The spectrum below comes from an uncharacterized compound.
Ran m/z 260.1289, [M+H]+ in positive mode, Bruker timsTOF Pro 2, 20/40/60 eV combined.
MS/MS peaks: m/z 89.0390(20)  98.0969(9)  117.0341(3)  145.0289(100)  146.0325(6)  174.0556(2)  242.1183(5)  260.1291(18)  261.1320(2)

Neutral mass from [M+H]+: 260.1289 - 1.0073 = 259.1216 Da.
Tolerance 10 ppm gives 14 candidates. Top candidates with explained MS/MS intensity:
C7H19ClFN5O2 +1.9 ppm, 72%
C6H19FN5O3P +2.6 ppm, 94%
C15H17NO3 +3.0 ppm, 94%
C9H18N5O2P +7.0 ppm, 21%
C8H14FN7O2 +9.0 ppm, 88%
Candidate C15H17NO3 preferred (+3.0 ppm, RDBE 8); candidates such as C6H19FN5O3P achieve the same coverage only with more heteroatom kinds.
Main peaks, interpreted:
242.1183 C15H16NO2+, loss of water (H2O)
145.0289 C9H5O2+, loss of C6H13NO
117.0341 C8H5O+, loss of C7H13NO2
98.0969 C6H12N+, loss of C9H6O3
89.0390 C7H5+, loss of C8H13NO3
It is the C15H17NO3 compound drawn as CC1(CO)CCCN1C(=O)c1coc2ccccc12.
